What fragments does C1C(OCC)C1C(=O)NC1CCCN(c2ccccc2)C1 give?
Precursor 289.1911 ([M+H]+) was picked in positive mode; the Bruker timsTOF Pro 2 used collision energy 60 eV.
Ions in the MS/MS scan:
productMz = [77.0395, 85.0284, 91.0543, 104.0502, 106.0653, 117.0576, 118.0654, 130.0657, 132.0816, 144.0817, 158.0972, 160.1134]
intensity = [94, 14, 15, 100, 20, 24, 49, 70, 55, 17, 44, 26]
